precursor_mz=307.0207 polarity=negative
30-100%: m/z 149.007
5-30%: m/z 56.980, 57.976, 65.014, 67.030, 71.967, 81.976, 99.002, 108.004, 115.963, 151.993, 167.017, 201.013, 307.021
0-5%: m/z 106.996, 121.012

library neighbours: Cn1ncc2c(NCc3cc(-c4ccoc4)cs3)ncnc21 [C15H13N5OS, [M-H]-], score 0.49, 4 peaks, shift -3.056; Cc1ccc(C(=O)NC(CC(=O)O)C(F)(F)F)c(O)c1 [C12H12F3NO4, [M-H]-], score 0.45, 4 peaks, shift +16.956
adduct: [M-H]-
neutral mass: 308.0289
formula: C13H12N2O3S2
precursor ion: C13H11N2O3S2-
fragments: 149.007 C8H5OS-, 108.004 C6H4S-, 99.002 C3H3N2S-
smiles: COC(=O)c1ccccc1SCC(=O)Nc1nccs1
instrument: Orbitrap ID-X, MSn scans merged into one pseudo-MS2
collision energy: stepped or merged NCE 20/30/40/60
